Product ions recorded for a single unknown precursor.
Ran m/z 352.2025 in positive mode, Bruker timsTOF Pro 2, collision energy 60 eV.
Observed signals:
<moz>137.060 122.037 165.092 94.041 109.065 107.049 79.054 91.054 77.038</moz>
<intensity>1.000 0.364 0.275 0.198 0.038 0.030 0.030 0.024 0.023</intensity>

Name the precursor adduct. [M+H]+. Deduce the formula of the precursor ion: C21H26N3O2+. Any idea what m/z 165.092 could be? C10H13O2+. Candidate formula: C21H25N3O2. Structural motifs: methoxy; tertiary amine; benzene ring; pyrrolidine; imidazole. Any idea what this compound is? 2-{1-[(3-ethoxy-4-methoxyphenyl)methyl]pyrrolidin-2-yl}-1H-1,3-benzodiazole. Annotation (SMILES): CCOc1cc(CN2CCCC2c2nc3ccccc3[nH]2)ccc1OC.
